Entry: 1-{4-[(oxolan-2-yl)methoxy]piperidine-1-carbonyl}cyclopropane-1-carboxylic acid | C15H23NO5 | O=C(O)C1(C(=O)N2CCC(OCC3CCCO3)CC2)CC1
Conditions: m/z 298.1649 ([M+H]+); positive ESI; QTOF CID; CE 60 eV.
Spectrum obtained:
    82.066:14
    84.082:44
    85.029:4
    95.014:100
    97.029:18
    110.061:10
    113.024:72
    124.040:5
